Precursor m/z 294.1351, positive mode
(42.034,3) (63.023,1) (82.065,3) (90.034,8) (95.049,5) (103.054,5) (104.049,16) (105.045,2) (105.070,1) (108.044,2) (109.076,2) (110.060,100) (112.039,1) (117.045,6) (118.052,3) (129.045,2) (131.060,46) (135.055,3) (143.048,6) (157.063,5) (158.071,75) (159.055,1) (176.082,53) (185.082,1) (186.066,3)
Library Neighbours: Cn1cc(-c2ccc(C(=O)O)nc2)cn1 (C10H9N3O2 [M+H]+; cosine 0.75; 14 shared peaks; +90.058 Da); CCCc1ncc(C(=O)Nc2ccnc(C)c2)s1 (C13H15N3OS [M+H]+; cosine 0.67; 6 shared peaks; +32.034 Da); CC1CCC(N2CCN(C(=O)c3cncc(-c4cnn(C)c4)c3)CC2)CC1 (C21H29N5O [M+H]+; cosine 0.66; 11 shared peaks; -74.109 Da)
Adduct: [M+H]+
Formula: C16H15N5O
Precursor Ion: C16H16N5O+
Fragments: 158.071 C9H8N3+; 143.048 C8H5N3+; 90.034 C6H4N+
Groups: amide; pyridine; pyrazole
Smiles: Cc1cc(NC(=O)c2cncc(-c3cnn(C)c3)c2)ccn1
Instrument: Orbitrap ID-X
Collision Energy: NCE 60
